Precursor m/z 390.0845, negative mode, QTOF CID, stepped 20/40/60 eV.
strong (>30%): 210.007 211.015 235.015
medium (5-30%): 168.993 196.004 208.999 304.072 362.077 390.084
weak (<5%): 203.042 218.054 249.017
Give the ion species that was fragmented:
[M-H]-
exact_mass_neutral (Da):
391.0915
Formula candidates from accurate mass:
C17H15F2N5O2S (+0.8 ppm), C11H23ClN3O8P (+1.7 ppm), C11H18ClN9O3S (-6.2 ppm), C15H23ClN3O3PS (+8.1 ppm); 159 CHNOPSFCl formulas within 10 ppm
State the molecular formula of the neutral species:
C17H15F2N5O2S
Which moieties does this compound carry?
amide; benzene ring; thiazole; aryl fluoride
Which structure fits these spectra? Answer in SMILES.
CC1(Cn2cc(C(=O)Nc3nc(-c4ccc(F)c(F)c4)cs3)nn2)COC1
